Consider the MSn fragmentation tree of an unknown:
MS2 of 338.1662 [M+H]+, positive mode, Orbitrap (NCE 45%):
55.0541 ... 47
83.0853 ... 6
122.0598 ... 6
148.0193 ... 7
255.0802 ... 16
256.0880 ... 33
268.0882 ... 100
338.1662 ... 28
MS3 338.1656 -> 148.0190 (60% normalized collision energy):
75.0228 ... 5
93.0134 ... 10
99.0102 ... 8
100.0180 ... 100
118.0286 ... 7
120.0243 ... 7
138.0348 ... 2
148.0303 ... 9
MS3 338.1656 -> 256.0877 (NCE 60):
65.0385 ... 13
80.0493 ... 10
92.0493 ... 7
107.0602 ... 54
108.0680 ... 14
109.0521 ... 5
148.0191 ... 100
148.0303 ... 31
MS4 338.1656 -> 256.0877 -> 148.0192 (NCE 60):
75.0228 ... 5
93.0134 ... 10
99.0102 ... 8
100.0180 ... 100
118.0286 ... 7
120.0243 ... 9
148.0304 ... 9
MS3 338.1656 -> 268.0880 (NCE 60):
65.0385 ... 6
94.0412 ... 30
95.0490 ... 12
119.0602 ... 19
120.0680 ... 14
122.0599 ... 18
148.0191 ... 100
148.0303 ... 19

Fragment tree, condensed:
C20H21FN3O+ -(C12H18N2)-> C8H3FNO+
C20H21FN3O+ -(C6H10)-> C14H11FN3O+ -(C6H8N2)-> C8H3FNO+
C20H21FN3O+ -(C5H10)-> C15H11FN3O+
1. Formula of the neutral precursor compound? C20H20FN3O
2. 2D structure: CC1CCCCN1c1ccc(NC(=O)c2ccc(C#N)cc2F)cc1
